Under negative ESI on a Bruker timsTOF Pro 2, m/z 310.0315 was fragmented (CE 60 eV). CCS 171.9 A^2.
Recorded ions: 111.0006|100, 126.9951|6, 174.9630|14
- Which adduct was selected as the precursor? [M-H]-
- What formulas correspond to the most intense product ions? 174.9630 C6H4ClO2S-; 111.0006 C6H4Cl-
- To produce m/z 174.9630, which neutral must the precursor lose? C8H9NO
- Give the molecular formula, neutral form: C14H14ClNO3S
- SMILES: CCOc1ccc(NS(=O)(=O)c2ccc(Cl)cc2)cc1
- Compound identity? 4-chloro-N-(4-ethoxyphenyl)benzene-1-sulfonamide
